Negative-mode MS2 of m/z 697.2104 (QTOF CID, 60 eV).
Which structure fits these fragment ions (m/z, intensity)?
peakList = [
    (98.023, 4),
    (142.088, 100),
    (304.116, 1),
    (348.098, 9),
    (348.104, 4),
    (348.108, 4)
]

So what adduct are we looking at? [2M-H]-. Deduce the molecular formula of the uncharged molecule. C16H19N3O4S. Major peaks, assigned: 142.088 C7H12NO2-; 98.023 C4H4NO2-. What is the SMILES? O=C(CCc1nc(-c2cccs2)no1)NC1(C(=O)O)CCCCC1.
